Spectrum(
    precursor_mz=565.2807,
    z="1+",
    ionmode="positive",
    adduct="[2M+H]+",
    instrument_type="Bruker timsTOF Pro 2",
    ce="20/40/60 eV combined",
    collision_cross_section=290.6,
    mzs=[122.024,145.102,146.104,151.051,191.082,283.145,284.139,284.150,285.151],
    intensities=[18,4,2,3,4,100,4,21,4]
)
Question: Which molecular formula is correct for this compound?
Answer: C17H18N2O2
Question: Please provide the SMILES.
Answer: O=C(c1cc[nH]c(=O)c1)N1CCCC1Cc1ccccc1
